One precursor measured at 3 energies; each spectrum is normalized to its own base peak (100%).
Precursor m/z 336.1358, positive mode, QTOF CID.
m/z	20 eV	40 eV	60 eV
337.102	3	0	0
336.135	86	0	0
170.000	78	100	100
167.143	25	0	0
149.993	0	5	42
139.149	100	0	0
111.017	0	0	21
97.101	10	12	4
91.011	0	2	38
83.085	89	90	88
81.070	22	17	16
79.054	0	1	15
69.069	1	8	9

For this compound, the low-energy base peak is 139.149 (C10H19+) and the high-energy base peak is 170.000 (C3H3F3N3S+).
adduct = [M+H]+
fragments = 170.000 C3H3F3N3S+; 167.143 C11H19O+; 149.993 C3H2F2N3S+; 139.149 C10H19+; 97.101 C7H13+; 83.085 C6H11+; 81.070 C6H9+; 79.054 C6H7+
formula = C14H20F3N3OS
smiles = CC(C)(C)C1CCC(C(=O)Nc2nnc(C(F)(F)F)s2)CC1
name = 4-tert-butyl-N-[5-(trifluoromethyl)-1,3,4-thiadiazol-2-yl]cyclohexane-1-carboxamide
